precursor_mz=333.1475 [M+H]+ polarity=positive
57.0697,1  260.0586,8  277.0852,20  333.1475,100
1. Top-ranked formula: C17H21ClN4O
2. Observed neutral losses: C4H8 (butene) to 277.0852
3. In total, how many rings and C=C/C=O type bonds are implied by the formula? 9
4. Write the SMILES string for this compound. N1(c2cnc3cc(Cl)ccc3n2)CCC(C(=O)NC(C)(C)C)C1
5. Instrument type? Orbitrap ID-X
6. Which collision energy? NCE 20
